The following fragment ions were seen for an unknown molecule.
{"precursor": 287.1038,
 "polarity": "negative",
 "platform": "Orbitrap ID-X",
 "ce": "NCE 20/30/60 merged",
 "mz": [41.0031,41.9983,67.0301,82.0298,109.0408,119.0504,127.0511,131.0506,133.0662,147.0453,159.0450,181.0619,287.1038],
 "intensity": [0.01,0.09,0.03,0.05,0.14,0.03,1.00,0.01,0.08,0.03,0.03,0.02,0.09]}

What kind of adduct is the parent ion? [M-H]-. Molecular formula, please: C15H16N2O4. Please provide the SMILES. O=C1CCC(NC(=O)C2COc3ccccc3C2)C(=O)N1.
